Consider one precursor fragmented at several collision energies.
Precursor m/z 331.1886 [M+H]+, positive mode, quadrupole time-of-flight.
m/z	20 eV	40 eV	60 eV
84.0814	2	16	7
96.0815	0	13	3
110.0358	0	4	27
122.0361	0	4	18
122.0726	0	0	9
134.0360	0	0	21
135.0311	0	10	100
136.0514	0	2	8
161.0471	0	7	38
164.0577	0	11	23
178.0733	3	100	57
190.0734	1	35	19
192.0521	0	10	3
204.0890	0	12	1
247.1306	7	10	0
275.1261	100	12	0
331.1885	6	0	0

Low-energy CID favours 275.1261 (C12H15N6O2+), whereas high-energy CID favours 135.0311 (C5H3N4O+).
1. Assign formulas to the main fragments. 275.1261 C12H15N6O2+; 204.0890 C9H10N5O+; 192.0521 C7H6N5O2+; 190.0734 C8H8N5O+; 178.0733 C7H8N5O+; 164.0577 C6H6N5O+; 161.0471 C7H5N4O+; 135.0311 C5H3N4O+
2. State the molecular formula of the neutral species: C16H22N6O2
3. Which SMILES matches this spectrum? O=C1CN(c2nc3c(cnn3C(C)(C)C)c(=O)[nH]2)CCN1C1CC1
